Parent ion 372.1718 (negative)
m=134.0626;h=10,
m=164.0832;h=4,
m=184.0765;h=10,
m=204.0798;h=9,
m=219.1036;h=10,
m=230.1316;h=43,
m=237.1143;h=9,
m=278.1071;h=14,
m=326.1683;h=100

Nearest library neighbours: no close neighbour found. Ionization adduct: [M+HCOO]-. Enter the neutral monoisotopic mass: 327.1747. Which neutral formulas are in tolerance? C12H30N3O3PS (-2.9 ppm), C19H22FN3O (-3.3 ppm), C16H23F2N3O2 (-6.8 ppm), C17H27FNO2P (-8.4 ppm), C9H23F2N9S (-8.9 ppm); 30 CHNOPSFCl formulas within 10 ppm. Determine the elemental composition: C19H22FN3O. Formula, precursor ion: C20H23FN3O3-. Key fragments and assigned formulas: 326.1683 C19H21FN3O-; 184.0765 C12H10NO-; 164.0832 C8H10N3O-. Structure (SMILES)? Cn1cc(C2CC2C(=O)NC2(c3ccc(F)cc3)CCCC2)cn1. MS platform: Bruker timsTOF Pro 2. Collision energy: 40 eV. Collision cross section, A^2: 190.4.
